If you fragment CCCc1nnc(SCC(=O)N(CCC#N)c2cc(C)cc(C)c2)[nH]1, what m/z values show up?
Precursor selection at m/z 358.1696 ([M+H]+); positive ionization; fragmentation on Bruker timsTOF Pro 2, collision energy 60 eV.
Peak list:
68.0499	16
70.0656	23
84.9859	31	C2HN2S+
87.0013	15
97.0765	17
112.0876	17	C5H10N3+
121.0889	24	C8H11N+
127.0330	100	C5H7N2S+
131.0736	30	C9H9N+
134.0970	27	C9H12N+
146.0966	26	C10H12N+
156.0594	81	C6H10N3S+
